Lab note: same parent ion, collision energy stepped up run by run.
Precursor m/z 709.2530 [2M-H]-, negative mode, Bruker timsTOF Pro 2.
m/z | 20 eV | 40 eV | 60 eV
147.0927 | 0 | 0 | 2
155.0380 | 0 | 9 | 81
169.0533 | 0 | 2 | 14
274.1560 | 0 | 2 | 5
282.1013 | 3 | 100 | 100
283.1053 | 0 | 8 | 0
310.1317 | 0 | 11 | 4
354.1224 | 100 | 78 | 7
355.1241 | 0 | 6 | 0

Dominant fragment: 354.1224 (C16H21ClN3O4-) at low energy, 282.1013 (C13H17ClN3O2-) at high energy.
State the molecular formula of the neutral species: C16H22ClN3O4. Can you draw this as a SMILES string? CC(C)c1ncc(Cl)c(C(=O)N(CCC(=O)O)C2CCOCC2)n1. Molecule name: 3-{1-[5-chloro-2-(propan-2-yl)pyrimidin-4-yl]-N-(oxan-4-yl)formamido}propanoic acid.
